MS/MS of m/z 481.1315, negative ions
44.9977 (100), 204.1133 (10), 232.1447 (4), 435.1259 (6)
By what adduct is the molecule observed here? [M+HCOO]-
Which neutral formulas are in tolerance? C20H25ClN4O3S (-0.7 ppm), C18H21FN6O4S (+0.9 ppm), C19H29ClO7S (+2.4 ppm), C17H31ClF2O4S2 (+2.9 ppm), C19H14F2N10O (+2.9 ppm); 128 CHNOPSFCl formulas within 5 ppm
Neutral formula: C20H25ClN4O3S
Which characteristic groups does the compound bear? amide; sulfonamide; benzene ring; imidazole; aryl chloride
Proposed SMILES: C1CCC1C(=O)NCc1nc2c(n1CC)CN(S(=O)(=O)c1ccc(Cl)cc1)CC2
Which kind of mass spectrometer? Orbitrap ID-X
Which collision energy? NCE 15/20/60 merged
